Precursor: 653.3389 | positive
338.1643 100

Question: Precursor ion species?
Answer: [2M+Na]+
Question: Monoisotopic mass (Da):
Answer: 315.1747
Question: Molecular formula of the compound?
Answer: C18H22FN3O
Question: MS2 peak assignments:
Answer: 338.1643 C18H22FN3NaO+
Question: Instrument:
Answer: Bruker timsTOF Pro 2
Question: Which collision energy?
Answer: 40 eV
Question: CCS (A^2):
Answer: 244.8
